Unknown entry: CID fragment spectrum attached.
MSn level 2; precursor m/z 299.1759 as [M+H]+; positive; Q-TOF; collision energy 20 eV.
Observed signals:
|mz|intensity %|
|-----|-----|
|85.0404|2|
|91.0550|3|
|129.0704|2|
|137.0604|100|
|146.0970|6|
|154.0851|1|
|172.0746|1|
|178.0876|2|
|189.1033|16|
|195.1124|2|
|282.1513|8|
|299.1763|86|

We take [M+H]+, so the intact neutral weighs 299.1759 - 1.0073 = 298.1686 Da.
Formula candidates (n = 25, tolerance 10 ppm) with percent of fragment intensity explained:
C18H22N2O2 +1.7 ppm, 97%
C8H23FN8OS -4.5 ppm, 97%
C13H23ClN6 +4.5 ppm, 96%
C10H27ClN6S -6.8 ppm, 90%
Candidate C18H22N2O2 preferred (+1.7 ppm, RDBE 9); candidates such as C8H23FN8OS achieve the same coverage only with more heteroatom kinds.
Can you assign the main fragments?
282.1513 C18H20NO2+, loss of ammonia (H3N)
189.1033 C11H13N2O+, loss of C7H10O
146.0970 C10H12N+, loss of C8H11NO2
137.0604 C8H9O2+, loss of C10H14N2
Identity: (3S,4R)-1-(5-ethyl-4-methylfuran-2-carbonyl)-4-phenylpyrrolidin-3-amine, C18H22N2O2, structure CCc1oc(C(=O)N2CC(N)C(c3ccccc3)C2)cc1C.
